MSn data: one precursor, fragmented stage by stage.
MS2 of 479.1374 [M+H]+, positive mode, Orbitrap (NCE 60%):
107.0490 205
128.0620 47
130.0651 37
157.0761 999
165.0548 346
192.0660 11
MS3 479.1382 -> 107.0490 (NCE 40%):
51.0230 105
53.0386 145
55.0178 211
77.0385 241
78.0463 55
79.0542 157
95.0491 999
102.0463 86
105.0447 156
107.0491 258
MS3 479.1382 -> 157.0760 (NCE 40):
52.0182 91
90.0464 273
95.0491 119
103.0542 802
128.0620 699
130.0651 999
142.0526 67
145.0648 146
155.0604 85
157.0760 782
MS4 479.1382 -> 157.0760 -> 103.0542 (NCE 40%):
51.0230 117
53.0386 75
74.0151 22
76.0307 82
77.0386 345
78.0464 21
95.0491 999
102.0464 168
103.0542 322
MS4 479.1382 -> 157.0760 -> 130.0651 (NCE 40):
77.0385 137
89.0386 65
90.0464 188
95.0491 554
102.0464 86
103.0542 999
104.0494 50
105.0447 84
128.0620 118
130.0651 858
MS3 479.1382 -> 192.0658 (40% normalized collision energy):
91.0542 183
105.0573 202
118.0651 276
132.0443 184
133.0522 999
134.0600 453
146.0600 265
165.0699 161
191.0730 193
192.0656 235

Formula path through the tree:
C24H23N4O5S+ -(C17H16N4O4S)-> C7H7O+
C24H23N4O5S+ -(C14H14N2O5S)-> C10H9N2+ -(C2H2N2)-> C8H7+
C24H23N4O5S+ -(C14H14N2O5S)-> C10H9N2+ -(CHN)-> C9H8N+
C24H23N4O5S+ -(C14H13N3O2S)-> C10H10NO3+
Write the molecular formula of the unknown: C24H22N4O5S. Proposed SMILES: O=C(O)COc1cccc(CN(Cc2ccc(-n3cccn3)cc2)S(=O)(=O)c2cccnc2)c1. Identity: Taprenepag.
